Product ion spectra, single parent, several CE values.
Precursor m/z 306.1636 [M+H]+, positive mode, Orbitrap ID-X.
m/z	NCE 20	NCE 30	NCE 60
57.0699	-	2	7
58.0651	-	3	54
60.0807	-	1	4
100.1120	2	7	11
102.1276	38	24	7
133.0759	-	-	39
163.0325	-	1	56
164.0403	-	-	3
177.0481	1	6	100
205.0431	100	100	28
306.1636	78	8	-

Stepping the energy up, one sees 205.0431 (C10H9N2OS+) lose its lead to 177.0481 (C9H9N2S+).
Fragments	205.0431 C10H9N2OS+; 177.0481 C9H9N2S+; 163.0325 C8H7N2S+; 133.0759 C8H9N2+; 102.1276 C6H16N+; 100.1120 C6H14N+; 58.0651 C3H8N+
Formula	C16H23N3OS
Smiles	Cc1ccc2nc(SCC(=O)N(C(C)C)C(C)C)[nH]c2c1
